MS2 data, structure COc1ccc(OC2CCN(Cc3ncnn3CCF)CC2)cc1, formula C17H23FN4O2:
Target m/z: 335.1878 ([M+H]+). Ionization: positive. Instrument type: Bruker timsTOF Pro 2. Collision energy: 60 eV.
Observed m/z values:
137.061 <7>[C8H9O2+] 135.081 <5> 121.066 <100> 117.070 <5>[C9H9+] 109.065 <6> 107.050 <7> 97.089 <39>[C6H11N+] 96.082 <55>[C6H10N+]
91.056 <17> 82.066 <30>[C5H8N+] 81.059 <4> 77.040 <17>
Collision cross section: 184.2
